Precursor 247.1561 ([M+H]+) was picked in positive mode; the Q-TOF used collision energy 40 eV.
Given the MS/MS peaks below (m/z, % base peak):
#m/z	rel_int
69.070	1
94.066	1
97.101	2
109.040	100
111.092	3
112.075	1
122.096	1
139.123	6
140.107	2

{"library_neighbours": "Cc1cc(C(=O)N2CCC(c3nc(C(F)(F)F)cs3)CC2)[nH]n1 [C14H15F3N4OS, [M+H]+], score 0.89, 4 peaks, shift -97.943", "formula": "C13H18N4O", "fragments": "139.123 C8H15N2+, 109.040 C5H5N2O+", "smiles": "CCC1(c2noc(-c3cc(C)[nH]n3)n2)CCCC1"}
